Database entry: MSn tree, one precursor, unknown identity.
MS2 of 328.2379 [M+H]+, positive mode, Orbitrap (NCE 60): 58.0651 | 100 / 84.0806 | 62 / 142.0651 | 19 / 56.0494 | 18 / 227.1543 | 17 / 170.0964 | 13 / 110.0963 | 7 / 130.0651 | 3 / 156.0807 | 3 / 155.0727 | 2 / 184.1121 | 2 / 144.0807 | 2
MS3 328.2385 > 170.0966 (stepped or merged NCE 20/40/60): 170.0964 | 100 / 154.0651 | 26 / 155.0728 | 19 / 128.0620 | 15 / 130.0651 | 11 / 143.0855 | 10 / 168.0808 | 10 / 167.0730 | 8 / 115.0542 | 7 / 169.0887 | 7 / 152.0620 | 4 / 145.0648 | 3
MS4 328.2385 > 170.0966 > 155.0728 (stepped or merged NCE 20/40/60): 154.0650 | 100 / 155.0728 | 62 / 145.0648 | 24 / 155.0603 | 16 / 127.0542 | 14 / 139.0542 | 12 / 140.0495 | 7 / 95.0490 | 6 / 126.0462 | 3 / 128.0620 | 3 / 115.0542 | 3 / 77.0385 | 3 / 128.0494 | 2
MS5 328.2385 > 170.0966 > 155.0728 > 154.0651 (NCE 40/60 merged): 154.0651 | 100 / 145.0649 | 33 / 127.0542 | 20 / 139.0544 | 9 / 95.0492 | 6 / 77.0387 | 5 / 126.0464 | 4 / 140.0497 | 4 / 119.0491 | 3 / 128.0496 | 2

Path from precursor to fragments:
C20H30N3O+ -(C8H18N2O)-> C12H12N+ -(CH3)-> C11H9N+ -(H)-> C11H8N+
- Determine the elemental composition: C20H29N3O
- Structure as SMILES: CCC(C)NC(=O)C(C)N1CCC(c2c[nH]c3ccccc23)CC1
